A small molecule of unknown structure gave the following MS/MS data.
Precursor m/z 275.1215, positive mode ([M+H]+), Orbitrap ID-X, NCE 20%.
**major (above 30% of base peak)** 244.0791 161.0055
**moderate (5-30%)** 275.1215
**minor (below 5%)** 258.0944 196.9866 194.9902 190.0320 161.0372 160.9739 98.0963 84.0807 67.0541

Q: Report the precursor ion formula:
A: C15H19N2OS+
Q: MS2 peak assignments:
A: 244.0791 C14H14NOS+; 161.0055 C9H5OS+
Q: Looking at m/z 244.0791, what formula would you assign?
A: C14H14NOS+
Q: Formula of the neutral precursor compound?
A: C15H18N2OS
Q: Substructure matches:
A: amide, primary amine, benzene ring, thiophene
Q: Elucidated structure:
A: CN(C(=O)c1cc2ccccc2s1)C(CN)C1CC1
